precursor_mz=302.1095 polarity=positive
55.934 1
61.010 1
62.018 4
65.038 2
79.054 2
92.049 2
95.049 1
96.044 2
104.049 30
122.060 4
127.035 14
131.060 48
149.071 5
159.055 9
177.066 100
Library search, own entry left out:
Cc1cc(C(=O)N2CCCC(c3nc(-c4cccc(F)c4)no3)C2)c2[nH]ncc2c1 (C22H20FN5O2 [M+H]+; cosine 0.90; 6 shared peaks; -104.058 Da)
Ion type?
[M+H]+
Proposed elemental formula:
C16H13F2N3O
Exercise: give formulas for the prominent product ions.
131.060 C8H7N2+, 127.035 C7H5F2+, 104.049 C7H6N+
Q: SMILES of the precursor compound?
Cc1cccn2cc(C(=O)NCc3cc(F)cc(F)c3)nc12
Identified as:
N-[(3,5-DIFLUOROPHENYL)METHYL]-8-METHYLIMIDAZO[1,2-A]PYRIDINE-2-CARBOXAMIDE
Instrument:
Orbitrap ID-X
Which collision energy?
NCE 60%
